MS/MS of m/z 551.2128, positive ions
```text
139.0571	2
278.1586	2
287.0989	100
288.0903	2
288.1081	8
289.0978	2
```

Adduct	[2M+Na]+
Neutral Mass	264.1110
Formula	C13H16N2O4
Instrument	Bruker timsTOF Pro 2
Collision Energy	20 eV
Ccs	218.8
